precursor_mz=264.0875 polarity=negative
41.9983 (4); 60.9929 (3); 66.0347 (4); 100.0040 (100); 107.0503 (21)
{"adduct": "[M-H]-", "formula": "C13H15NO5", "diagnostic_ions": "41.9983 = cyanate", "rdbe": "7", "groups": "carboxylic acid, alcohol, carbamate, benzene ring, pyrrolidine", "smiles": "O=C(O)C1C(O)CCN1C(=O)OCc1ccccc1", "instrument": "Orbitrap ID-X", "collision_energy": "30% (normalized)"}
